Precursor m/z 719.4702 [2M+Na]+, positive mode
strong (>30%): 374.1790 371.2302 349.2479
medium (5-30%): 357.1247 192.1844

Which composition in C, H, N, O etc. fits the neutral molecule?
C20H32N2O3
What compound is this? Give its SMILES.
C1(C)CC(OC)CCN1C(=O)NCCOc1ccc(C(C)(C)C)cc1
MS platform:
Bruker timsTOF Pro 2
Energy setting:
20 eV
Collision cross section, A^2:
269.1
